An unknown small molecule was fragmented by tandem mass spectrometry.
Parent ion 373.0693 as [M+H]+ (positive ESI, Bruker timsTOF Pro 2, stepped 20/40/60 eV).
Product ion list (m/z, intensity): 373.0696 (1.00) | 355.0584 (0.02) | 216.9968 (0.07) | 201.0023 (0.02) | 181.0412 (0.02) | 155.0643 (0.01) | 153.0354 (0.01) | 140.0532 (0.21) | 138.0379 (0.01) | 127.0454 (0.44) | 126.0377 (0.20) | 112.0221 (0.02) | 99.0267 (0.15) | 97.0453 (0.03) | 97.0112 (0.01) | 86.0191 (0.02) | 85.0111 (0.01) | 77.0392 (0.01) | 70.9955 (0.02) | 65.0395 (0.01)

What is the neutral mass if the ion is [M+H]+? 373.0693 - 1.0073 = 372.0620 Da.
The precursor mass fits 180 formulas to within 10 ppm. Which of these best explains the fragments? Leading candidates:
C14H15F2N4O2PS -0.3 ppm, 100%
C15H15ClF2N4OS -0.8 ppm, 100%
C13H11F3N6O2S +1.1 ppm, 100%
C12H18F2N2O5S2 -1.3 ppm, 99%
C15H17FN2O4S2 +1.7 ppm, 100%
While C15H17FN2O4S2 and C13H11F3N6O2S explain an equal share of the peaks, the assignment goes to C15H17FN2O4S2 (+1.7 ppm, RDBE 8).
Given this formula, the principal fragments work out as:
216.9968 C8H6FO4S+, loss of C7H12N2S
140.0532 C7H10NS+, loss of C8H8FNO4S
127.0454 C6H9NS+, loss of C9H9FNO4S
126.0377 C6H8NS+, loss of C9H10FNO4S
Verdict: 3-{[2-(2,4-dimethyl-1,3-thiazol-5-yl)ethyl]sulfamoyl}-2-fluoro-5-methylbenzoic acid, formula C15H17FN2O4S2, SMILES Cc1cc(C(=O)O)c(F)c(S(=O)(=O)NCCc2sc(C)nc2C)c1.
